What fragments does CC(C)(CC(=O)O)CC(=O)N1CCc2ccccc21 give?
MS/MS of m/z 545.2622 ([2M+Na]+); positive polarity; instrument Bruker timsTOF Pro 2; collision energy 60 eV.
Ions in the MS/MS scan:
165.0535 -> 100
284.1267 -> 69
194.1305 -> 6
Ion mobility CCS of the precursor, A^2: 222.6
